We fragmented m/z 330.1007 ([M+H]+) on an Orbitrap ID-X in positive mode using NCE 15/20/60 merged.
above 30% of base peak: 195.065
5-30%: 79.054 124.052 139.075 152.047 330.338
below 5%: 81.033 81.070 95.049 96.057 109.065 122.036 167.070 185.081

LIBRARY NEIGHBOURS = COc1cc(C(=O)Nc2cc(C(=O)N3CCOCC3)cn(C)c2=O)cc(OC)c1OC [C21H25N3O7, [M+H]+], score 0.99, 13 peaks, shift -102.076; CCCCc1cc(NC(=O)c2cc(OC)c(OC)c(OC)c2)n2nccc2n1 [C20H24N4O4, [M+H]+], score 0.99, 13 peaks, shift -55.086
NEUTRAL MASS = 329.0933
FORMULA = C14H19NO6S
SMILES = COc1cc(C(=O)NC2CCS(=O)(=O)C2)cc(OC)c1OC
